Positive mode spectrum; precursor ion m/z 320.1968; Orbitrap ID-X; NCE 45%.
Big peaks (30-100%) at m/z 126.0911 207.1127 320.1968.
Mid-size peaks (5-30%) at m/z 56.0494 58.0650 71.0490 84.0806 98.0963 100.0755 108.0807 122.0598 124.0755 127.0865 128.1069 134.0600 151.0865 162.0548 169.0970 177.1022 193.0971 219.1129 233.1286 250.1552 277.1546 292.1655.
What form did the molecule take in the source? [M+H]+. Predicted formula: C17H25N3O3. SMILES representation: O=C(c1noc2c1CCCC2)N1CCCN(C2CCOC2)CC1.
